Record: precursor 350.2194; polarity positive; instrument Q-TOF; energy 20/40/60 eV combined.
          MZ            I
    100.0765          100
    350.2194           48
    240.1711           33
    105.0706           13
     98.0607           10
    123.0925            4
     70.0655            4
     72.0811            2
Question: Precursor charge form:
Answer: [M+H]+
Question: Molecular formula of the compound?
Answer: C17H27N5O3
Question: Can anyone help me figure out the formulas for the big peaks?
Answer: 240.1711 C12H22N3O2+; 123.0925 C7H11N2+; 100.0765 C5H10NO+; 98.0607 C5H8NO+; 70.0655 C4H8N+
Question: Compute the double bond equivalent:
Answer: 7
Question: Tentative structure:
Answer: CC(c1nc(C2CC2)no1)N1CCN(C(=O)CN2CCOCC2)CC1
